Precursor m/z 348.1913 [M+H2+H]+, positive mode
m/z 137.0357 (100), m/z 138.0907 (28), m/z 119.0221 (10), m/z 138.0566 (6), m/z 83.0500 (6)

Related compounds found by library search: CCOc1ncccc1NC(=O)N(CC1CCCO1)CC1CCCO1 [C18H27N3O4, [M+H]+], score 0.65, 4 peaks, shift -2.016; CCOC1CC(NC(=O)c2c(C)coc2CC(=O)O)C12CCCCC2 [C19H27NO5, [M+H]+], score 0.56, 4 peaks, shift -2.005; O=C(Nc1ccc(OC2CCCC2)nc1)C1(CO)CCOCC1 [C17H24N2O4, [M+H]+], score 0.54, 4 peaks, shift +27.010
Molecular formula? C18H23N3O4
Determine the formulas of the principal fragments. 138.0907 C8H12NO+; 138.0566 C7H8NO2+; 137.0357 C6H5N2O2+; 119.0221 C6H3N2O+; 83.0500 C5H7O+
Proposed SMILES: CC(C)COc1ccc(NC(=O)N2CCOC(c3ccco3)C2)cn1
Which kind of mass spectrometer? Bruker timsTOF Pro 2
Energy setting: 40 eV
CCS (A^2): 193.8
